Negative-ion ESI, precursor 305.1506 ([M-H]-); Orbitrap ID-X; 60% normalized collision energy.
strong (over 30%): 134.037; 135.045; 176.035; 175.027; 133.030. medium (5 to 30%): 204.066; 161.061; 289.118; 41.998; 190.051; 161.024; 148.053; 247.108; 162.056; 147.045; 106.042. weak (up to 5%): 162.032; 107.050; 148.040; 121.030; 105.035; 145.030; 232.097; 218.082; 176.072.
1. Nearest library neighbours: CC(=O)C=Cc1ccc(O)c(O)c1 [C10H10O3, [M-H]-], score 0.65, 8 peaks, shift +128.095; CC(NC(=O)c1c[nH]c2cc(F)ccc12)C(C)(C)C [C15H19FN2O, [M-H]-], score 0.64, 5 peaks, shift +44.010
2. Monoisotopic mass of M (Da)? 306.1580
3. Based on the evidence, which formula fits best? C16H22N2O4
4. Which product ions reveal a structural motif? 41.998 = cyanate
5. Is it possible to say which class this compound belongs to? Phenylpropanoids and polyketides > Cinnamic acids and derivatives > Hydroxycinnamic acids and derivatives
6. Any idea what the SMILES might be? COc1cc(C=CC(=O)NCCCCNC(C)=O)ccc1O
